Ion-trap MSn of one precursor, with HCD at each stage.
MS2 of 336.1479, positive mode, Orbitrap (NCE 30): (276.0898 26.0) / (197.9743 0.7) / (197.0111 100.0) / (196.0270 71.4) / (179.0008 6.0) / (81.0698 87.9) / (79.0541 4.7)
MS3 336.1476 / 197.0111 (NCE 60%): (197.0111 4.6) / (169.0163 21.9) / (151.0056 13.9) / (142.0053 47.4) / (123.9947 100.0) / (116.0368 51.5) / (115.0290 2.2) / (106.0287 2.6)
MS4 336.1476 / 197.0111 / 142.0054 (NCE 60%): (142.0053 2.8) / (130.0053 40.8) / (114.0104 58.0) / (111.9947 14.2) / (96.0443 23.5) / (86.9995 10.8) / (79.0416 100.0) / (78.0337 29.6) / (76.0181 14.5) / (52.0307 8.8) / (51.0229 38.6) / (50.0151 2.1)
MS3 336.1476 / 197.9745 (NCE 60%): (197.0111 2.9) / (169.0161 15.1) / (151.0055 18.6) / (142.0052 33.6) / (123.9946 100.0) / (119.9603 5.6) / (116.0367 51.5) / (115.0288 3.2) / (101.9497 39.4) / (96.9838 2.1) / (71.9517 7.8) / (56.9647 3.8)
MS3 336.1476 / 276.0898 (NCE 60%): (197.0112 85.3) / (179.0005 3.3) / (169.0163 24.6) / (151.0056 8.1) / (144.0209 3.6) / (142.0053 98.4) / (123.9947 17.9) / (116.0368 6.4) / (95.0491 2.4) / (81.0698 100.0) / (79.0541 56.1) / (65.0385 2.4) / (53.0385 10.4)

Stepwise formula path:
C17H23ClN3O2+, minus C3H8O gives C14H15ClN3O+
Q: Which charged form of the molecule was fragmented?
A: [M+H]+
Q: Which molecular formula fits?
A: C17H22ClN3O2
Q: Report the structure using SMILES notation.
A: CC(C)OC1CCC(NC(=O)c2ncc3cc(Cl)ccn23)CC1
